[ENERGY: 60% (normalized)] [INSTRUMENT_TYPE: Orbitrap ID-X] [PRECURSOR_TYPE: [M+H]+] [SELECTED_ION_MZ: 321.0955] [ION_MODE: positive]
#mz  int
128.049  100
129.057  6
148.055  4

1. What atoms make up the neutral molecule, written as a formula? C15H11F3N4O
2. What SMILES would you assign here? Cn1cc(NC(=O)c2ccc3ncccc3c2)c(C(F)(F)F)n1
